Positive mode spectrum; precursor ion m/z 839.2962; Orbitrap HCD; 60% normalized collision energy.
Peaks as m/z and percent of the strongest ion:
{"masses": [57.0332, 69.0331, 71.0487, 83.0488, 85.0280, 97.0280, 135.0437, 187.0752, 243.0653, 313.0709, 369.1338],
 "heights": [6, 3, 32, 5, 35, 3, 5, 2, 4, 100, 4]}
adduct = [M+H]+
neutral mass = 838.2895
formula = C39H50O20
np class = Shikimates and Phenylpropanoids; Flavonoids
groups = phenol, alcohol, methoxy, glycoside, benzene ring, prenyl
smiles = COc1ccc(-c2oc3c(CC=C(C)C)c(OC4OC(CO)C(O)C(O)C4O)cc(O)c3c(=O)c2OC2OC(C)C(O)C(O)C2OC2OC(CO)C(O)C(O)C2O)cc1
name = Epimedin A
main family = Berberidaceae
